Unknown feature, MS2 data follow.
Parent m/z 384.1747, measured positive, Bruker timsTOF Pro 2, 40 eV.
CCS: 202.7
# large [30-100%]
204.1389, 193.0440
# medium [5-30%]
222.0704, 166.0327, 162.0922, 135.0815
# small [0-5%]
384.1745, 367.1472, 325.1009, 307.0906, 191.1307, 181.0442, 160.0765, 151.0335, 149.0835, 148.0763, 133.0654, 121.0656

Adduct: [M+H]+
Neutral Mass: 383.1667
Precursor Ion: C21H26N3O2S+
Fragments: 222.0704 C10H12N3OS+; 204.1389 C13H18NO+; 193.0440 C9H9N2OS+; 162.0922 C10H12NO+; 135.0815 C9H11O+
Formula: C21H25N3O2S
Rdbe: 11
Groups: tertiary amine, benzene ring, thiophene, pyrimidine
Smiles: CCCOc1ccc2c(c1)CCN(Cc1nc3sc(C)c(C)c3c(=O)[nH]1)C2
